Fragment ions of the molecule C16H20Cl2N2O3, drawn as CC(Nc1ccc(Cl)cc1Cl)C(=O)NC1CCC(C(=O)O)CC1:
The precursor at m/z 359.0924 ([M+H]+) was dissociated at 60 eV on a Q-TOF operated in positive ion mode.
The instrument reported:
1) 188.004=100
2) 153.034=94
3) 152.027=64
4) 118.065=39
5) 117.058=28
6) 81.070=14
7) 91.055=11
8) 160.980=11
9) 159.973=8
10) 126.023=5
11) 138.011=5
12) 111.000=5
13) 132.962=4
14) 125.015=3
15) 116.049=2
16) 79.055=2
Ion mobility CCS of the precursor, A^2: 189.4
